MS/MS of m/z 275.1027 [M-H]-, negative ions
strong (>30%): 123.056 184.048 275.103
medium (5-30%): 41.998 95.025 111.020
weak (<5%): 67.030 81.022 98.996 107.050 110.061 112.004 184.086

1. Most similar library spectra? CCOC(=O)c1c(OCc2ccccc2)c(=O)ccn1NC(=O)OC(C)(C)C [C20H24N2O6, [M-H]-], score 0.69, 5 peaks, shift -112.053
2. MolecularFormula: C14H16N2O4
3. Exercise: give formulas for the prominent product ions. 184.048 C7H8N2O4-; 123.056 C6H7N2O-; 112.004 C4H2NO3-; 111.020 C4H3N2O2-; 110.061 C6H8NO-; 98.996 C3HNO3-; 95.025 C4H3N2O-; 41.998 CNO-
4. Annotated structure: O=C(O)C1CCC2CN1C(=O)N2OCc1ccccc1
5. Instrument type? Orbitrap ID-X, MSn scans merged into one pseudo-MS2
6. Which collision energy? NCE 20/30/40/60 merged
